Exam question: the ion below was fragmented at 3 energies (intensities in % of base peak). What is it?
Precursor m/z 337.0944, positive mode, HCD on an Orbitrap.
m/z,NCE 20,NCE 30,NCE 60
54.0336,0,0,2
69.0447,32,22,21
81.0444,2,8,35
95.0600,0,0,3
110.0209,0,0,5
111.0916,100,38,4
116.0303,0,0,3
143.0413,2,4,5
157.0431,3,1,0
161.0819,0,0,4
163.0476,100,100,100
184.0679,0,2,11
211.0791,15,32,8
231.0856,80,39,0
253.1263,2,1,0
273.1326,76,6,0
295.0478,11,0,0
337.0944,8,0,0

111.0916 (C6H11N2+) rules the low-energy spectrum, and 163.0476 (C6H6F3N2+) rules the high-energy one.
1. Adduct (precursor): [M+H]+
2. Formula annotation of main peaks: 295.0478 C9H10F3N4O2S+; 163.0476 C6H6F3N2+; 111.0916 C6H11N2+; 81.0444 C4H5N2+; 69.0447 C3H5N2+
3. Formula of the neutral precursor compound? C12H15F3N4O2S
4. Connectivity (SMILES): CC(C)n1ccnc1S(=O)(=O)Cc1cc(C(F)(F)F)nn1C
